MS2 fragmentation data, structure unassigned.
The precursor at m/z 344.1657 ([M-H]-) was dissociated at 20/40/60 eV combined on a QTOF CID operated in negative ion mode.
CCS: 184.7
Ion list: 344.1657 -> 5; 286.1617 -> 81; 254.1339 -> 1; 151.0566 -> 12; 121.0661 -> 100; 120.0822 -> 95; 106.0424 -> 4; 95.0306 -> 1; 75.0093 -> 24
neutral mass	345.1740
precursor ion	C20H23FNO3-
fragments	286.1617 C18H21FNO-, 151.0566 C9H8FO-, 121.0661 C8H9O-, 120.0822 C8H10N-, 106.0424 C7H6O-
formula	C20H24FNO3
rdbe	9
smiles	Cc1cc(C)cc(OCC(=O)NCC(CO)Cc2ccc(F)cc2)c1
